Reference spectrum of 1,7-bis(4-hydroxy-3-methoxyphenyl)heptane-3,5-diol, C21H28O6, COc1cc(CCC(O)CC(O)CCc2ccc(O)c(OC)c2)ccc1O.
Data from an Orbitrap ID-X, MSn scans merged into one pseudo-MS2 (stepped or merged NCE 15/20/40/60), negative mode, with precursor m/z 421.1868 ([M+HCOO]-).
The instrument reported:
* 44.9977 -> 10,
* 109.0292 -> 3,
* 121.0292 -> 4,
* 122.0370 -> 3,
* 135.0449 -> 22,
* 165.0554 -> 2,
* 179.0710 -> 2,
* 375.1795 -> 100
